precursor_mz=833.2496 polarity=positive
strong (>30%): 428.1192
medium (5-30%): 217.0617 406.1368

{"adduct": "[2M+Na]+", "formula": "C20H18F3N3O3", "instrument": "Bruker timsTOF Pro 2", "collision_energy": "40 eV", "ccs": "259.5"}
